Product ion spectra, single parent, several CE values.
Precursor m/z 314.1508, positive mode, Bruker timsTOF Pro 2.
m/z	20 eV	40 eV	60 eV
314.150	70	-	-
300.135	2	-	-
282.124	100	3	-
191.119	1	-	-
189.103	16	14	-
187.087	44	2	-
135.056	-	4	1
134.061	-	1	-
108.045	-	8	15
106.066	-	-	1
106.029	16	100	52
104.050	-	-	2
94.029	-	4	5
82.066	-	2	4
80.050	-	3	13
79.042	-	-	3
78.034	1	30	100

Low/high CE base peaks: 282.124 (C16H16N3O2+) / 78.034 (C5H4N+).
- Which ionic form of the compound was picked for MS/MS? [M+H]+
- Top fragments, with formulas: 282.124 C16H16N3O2+, 189.103 C11H13N2O+, 187.087 C11H11N2O+, 108.045 C6H6NO+, 106.029 C6H4NO+, 80.050 C5H6N+, 78.034 C5H4N+
- Write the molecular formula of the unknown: C17H19N3O3
- What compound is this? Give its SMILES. COC(=O)c1cccn1C1CCN(C(=O)c2cccnc2)CC1
